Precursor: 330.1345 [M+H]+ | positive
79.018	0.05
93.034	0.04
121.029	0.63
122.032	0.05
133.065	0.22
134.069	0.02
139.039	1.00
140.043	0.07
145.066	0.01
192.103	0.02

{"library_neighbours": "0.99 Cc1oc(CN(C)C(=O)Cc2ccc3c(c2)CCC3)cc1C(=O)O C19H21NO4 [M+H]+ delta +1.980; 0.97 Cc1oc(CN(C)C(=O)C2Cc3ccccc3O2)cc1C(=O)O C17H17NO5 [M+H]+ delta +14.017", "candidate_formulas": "C18H19NO5 (+2.7 ppm), C12H28NO3PS2 (+7.3 ppm), C11H24FN3O3S2 (+8.8 ppm); 44 CHNOPSFCl formulas within 10 ppm", "formula": "C18H19NO5", "precursor_ion": "C18H20NO5+", "groups": "carboxylic acid; amide; benzene ring; furan", "smiles": "Cc1oc(CN(C)C(=O)Cc2ccc3c(c2)CCO3)cc1C(=O)O", "instrument": "Bruker timsTOF Pro 2", "collision_energy": "40 eV", "ccs": "184.0"}
